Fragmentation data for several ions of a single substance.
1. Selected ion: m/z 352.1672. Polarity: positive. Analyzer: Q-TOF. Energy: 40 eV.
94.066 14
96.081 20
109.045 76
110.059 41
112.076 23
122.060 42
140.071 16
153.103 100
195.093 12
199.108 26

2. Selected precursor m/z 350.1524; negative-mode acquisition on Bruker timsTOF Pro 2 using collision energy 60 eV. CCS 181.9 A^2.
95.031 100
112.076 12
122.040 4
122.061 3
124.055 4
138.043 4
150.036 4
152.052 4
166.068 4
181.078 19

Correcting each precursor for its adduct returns 351.1599 from 352.1672 as [M+H]+; 351.1597 from 350.1524 as [M-H]-.
What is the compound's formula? C17H22FN3O4. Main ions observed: from the [M-H]- precursor, 181.078 C9H10FN2O-; 138.043 C6H6N2O2-; 124.055 C7H7FN-; 112.076 C6H10NO-; 95.031 C6H4F-. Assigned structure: CNC(=O)C1CCC(C(=O)O)N(CC(=O)NCc2ccc(F)cc2)C1.
